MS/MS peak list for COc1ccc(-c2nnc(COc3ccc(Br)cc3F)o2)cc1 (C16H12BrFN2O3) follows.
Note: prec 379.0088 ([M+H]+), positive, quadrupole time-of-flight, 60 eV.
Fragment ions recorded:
strong (>30%): 135.0447
medium (5-30%): 77.0388 [C6H5+] 107.0496 [C7H7O+] 133.0652
weak (<5%): 92.0259 [C6H4O+] 133.0404
CCS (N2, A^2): 180.8
